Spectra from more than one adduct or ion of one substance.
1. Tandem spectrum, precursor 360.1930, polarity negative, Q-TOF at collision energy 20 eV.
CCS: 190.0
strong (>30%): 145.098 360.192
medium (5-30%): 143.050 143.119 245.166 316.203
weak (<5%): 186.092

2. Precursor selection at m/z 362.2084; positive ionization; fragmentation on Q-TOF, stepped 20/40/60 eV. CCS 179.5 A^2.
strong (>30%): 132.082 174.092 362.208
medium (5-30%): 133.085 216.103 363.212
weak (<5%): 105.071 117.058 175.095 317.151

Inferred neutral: 361.2003 from 360.1930 as [M-H]-, 361.2011 from 362.2084 as [M+H]+
1. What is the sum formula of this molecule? C19H27N3O4
2. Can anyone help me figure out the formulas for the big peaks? from the [M-H]- precursor, 316.203 C18H26N3O2-; 245.166 C15H21N2O-; 145.098 C6H13N2O2-; 143.119 C7H15N2O-; 143.050 C10H7O-
3. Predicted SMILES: CC(=O)N1CCc2ccccc2C1CC(=O)N(CCN(C)C)CC(=O)O
